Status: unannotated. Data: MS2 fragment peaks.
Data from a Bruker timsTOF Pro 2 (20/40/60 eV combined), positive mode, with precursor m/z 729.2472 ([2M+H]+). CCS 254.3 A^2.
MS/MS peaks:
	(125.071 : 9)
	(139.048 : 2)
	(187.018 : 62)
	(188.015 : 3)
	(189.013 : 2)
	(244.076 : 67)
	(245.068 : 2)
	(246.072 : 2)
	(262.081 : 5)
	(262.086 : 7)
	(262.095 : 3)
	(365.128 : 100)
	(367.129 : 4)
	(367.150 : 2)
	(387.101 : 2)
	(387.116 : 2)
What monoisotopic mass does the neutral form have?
364.1205
Which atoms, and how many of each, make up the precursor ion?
C32H41N8O8S2+
Suggest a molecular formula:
C16H20N4O4S
RDBE:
9
Annotated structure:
N(C(C)(C)C(=O)Nc1ccccc1)S(=O)(=O)c1cnn2c1OCCC2
Record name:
2-methyl-N-phenyl-2-{5H,6H,7H-pyrazolo[3,2-b][1,3]oxazine-3-sulfonamido}propanamide
